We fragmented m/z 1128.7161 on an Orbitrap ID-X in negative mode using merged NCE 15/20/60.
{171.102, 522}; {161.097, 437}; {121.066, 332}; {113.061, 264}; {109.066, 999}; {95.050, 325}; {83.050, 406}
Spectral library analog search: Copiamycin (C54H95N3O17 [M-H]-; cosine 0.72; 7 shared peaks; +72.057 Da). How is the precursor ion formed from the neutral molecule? [M-H]-. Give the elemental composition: C58H103N3O18. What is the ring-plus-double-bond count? 9. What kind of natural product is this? Polyketides / Macrolides / Macrolide lactones. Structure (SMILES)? CN=C(N)NCCCCCC=C(C)CC(C)C1OC(=O)C(C)C(O)C=CC(C)C(O)CC(O)C(C)C(O)CCC(C)C(O)CC2(O)OC(CC(OC(=O)CC(=O)O)CC(O)CC(O)C(C)C(O)C(C)=CCCC1C)CC(O)C2O. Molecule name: Guanidylfungin A. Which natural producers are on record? Streptomyces hygroscopicus.
